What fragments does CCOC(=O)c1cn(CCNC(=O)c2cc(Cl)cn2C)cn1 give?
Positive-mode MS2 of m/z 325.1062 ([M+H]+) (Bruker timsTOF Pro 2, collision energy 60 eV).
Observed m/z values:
mass_to_charge: [72.985, 78.035, 87.001, 114.012, 142.006, 185.048]
intensity: [2.0, 7.4, 11.6, 26.0, 100.0, 4.3]
label: [null, "C5H4N+", null, "C5H5ClN+", "C6H5ClNO+", "C8H10ClN2O+"]
CCS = 176.4
